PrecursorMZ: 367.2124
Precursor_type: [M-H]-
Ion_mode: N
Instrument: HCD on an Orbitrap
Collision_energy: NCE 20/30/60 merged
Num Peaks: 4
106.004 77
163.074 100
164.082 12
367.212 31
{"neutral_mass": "368.2212", "candidate_formulas": "C15H33ClN4O4 (+1.7 ppm), C21H36OS2 (-2.9 ppm), C13H29FN6O5 (+3.6 ppm), C21H28N4O2 (-4.2 ppm); 21 CHNOPSFCl formulas within 5 ppm", "formula": "C21H28N4O2", "smiles": "Cc1ccc(C(CNc2oc(C(C)(C)C)nc2C#N)N2CCOCC2)cc1"}
